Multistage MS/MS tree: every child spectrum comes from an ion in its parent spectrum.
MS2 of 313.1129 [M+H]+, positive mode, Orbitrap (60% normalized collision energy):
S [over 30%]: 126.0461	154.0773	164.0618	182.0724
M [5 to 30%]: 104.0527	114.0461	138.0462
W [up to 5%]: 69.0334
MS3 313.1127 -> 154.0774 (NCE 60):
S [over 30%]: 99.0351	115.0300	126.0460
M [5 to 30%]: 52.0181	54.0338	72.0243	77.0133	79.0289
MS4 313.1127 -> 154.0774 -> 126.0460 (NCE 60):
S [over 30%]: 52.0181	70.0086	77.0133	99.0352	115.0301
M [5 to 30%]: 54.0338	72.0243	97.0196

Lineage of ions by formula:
C13H18FN4O2S+ -(C6H9NO2S)-> C7H9FN3+ -(C2H4)-> C5H5FN3+
Q: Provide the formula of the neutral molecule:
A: C13H17FN4O2S
Q: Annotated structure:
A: O=C(C1CN(c2ncc(F)cn2)CCO1)N1CCSCC1
